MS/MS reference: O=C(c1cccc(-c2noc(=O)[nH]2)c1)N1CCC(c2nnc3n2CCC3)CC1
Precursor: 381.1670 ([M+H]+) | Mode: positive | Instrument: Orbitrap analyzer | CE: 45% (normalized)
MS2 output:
mass/charge, I (%)
189.029, 100
145.039, 81
110.071, 23
193.145, 15
381.166, 8
135.055, 7
82.065, 6
191.129, 6
